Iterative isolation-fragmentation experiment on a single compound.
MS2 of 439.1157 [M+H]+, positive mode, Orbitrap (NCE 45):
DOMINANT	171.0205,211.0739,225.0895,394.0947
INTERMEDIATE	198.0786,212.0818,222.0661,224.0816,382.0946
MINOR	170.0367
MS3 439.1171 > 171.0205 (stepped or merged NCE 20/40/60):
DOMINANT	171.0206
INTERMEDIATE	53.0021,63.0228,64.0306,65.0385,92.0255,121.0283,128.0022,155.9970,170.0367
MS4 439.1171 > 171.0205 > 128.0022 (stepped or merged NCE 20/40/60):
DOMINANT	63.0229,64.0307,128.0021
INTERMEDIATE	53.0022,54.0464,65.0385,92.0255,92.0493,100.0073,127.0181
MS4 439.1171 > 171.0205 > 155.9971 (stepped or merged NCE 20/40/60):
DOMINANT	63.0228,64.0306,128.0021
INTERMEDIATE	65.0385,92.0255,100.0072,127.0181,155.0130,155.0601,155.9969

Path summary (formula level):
C22H20ClN4O4+ -(C14H12N4O2)-> C8H8ClO2+ -(C2H3O)-> C6H5ClO+
C22H20ClN4O4+ -(C14H12N4O2)-> C8H8ClO2+ -(CH3)-> C7H5ClO2+
formula: C22H19ClN4O4
smiles: COc1cc(CNc2cccc(-c3nc4ncccc4o3)c2)cc(Cl)c1OCC(N)=O
